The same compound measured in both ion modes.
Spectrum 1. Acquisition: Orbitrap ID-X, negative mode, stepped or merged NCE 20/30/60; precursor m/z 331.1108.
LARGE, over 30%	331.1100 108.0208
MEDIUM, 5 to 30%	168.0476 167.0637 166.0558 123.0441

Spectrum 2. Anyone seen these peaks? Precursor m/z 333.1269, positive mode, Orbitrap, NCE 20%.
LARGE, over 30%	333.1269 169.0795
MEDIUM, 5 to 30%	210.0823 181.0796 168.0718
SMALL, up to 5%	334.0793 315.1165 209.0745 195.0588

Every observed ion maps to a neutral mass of 332.1181 from 331.1108 as [M-H]-, 332.1196 from 333.1269 as [M+H]+.
Formula: C17H20N2O3S
Fragments: from the [M-H]- precursor, 167.0637 C8H11N2S-, 123.0441 C7H7O2-, 108.0208 C6H4O2-
Smiles: c1cc(OC)ccc1OCC(=O)Nc1nc2c(s1)CC(C)CC2
